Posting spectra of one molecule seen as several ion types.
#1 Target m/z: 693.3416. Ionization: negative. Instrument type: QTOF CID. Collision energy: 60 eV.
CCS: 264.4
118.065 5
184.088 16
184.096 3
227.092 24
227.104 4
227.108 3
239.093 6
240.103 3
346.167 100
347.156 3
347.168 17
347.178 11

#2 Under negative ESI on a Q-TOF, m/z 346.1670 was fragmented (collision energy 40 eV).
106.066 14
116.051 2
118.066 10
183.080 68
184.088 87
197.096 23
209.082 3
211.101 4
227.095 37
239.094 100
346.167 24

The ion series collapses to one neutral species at 347.1744 from 693.3416 as [2M-H]-; 347.1743 from 346.1670 as [M-H]-.
FORMULA: C20H21N5O
FRAGMENTS: from the [M-H]- precursor, 239.094 C13H11N4O-; 227.095 C12H11N4O-; 184.088 C11H10N3-; 118.066 C8H8N-; 106.066 C7H8N-
SMILES: O=C(c1ccc(-c2nc(C3CC3)n[nH]2)cc1)N1CCCC1c1ccc[nH]1
